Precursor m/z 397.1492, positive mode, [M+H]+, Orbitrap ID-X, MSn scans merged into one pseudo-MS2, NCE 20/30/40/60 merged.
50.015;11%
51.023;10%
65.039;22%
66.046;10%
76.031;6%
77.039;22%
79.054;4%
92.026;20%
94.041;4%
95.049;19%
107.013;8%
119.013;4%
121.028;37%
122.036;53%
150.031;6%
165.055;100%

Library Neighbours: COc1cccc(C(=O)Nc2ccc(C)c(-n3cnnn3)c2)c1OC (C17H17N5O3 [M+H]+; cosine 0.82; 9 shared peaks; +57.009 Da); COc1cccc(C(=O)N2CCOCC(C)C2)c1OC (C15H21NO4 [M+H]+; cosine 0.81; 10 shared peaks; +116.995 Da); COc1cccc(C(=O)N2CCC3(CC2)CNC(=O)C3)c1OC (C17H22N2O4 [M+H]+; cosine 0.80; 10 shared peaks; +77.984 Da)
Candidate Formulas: C17H27Cl2F5 (+2.3 ppm), C18H19F3N4O3 (+2.5 ppm), C19H28Cl2F2O2 (-3.8 ppm); 74 CHNOPSFCl formulas within 5 ppm
Formula: C18H19F3N4O3
Smiles: COc1cccc(C(=O)N2CCN(c3ccc(C(F)(F)F)nn3)CC2)c1OC
